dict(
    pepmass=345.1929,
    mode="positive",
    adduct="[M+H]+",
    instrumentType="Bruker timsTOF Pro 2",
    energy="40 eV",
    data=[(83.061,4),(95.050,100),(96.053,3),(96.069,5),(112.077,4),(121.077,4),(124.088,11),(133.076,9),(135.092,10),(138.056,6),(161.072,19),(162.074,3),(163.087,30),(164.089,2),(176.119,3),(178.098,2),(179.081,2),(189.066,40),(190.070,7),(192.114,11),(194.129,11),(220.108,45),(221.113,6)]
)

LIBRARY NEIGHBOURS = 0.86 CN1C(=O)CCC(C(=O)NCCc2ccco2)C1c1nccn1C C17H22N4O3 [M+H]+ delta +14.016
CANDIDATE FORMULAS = C18H24N4O3 (+2.3 ppm), C14H30ClFN2O4 (-6.4 ppm), C15H28N4O3S (-7.5 ppm); 41 CHNOPSFCl formulas within 10 ppm
FORMULA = C18H24N4O3
PRECURSOR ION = C18H25N4O3+
FRAGMENTS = 220.108 C11H14N3O2+, 194.129 C10H16N3O+, 192.114 C10H14N3O+, 189.066 C10H9N2O2+, 163.087 C9H11N2O+, 161.072 C9H9N2O+, 124.088 C6H10N3+, 95.050 C6H7O+
SMILES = Cc1occc1CN(C)C(=O)C1CCC(=O)N(C)C1c1nccn1C
